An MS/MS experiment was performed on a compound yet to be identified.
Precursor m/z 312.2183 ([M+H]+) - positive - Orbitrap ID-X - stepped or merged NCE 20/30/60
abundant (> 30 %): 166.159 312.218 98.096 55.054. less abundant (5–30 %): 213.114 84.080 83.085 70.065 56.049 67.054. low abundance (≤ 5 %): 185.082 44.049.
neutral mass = 311.2110
fragments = 166.159 C11H20N+; 98.096 C6H12N+; 55.054 C4H7+
formula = C18H25N5
rdbe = 9
groups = tertiary amine, aniline nitrogen, pyridine, piperidine, pyrimidine
smiles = c1cc2c(NC3CCN(CC4CCCC4)CC3)ncnc2cn1
